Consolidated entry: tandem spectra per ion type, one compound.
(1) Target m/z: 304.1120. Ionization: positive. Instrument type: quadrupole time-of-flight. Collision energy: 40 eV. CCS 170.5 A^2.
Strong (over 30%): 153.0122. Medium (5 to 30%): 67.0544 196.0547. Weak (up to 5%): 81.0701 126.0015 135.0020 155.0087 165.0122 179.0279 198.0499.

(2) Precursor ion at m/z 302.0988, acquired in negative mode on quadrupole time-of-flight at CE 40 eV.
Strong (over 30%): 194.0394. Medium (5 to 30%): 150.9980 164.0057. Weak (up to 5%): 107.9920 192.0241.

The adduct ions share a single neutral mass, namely 303.1047 from 304.1120 as [M+H]+; 303.1061 from 302.0988 as [M-H]-.
Formula: C15H17N3O2S
Fragments: from the [M-H]- precursor, 194.0394 C8H8N3OS-; 192.0241 C8H6N3OS-; 164.0057 C7H4N2OS-; 150.9980 C6H3N2OS-
Smiles: CN(Cc1nc2ccsc2c(=O)[nH]1)C(=O)CC1C=CCC1
